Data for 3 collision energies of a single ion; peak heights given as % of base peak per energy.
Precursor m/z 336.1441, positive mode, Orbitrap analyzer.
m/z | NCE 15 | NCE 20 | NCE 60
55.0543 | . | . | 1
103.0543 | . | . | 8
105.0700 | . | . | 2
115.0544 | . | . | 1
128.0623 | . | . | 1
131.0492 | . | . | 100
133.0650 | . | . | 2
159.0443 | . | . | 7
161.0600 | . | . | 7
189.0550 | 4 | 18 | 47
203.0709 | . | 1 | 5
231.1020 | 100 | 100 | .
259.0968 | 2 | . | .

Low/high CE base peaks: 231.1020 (C14H15O3+) / 131.0492 (C9H7O+).
{"adduct": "[M+NH4]+", "formula": "C17H18O6", "class": "Phenylpropanoids and polyketides > Coumarins and derivatives", "smiles": "c1cc(=O)oc2c(C(OC(C)=O)C(=O)C(C)C)c(OC)ccc12", "name": "Hainanmurpanin", "main_genus": "Murraya"}
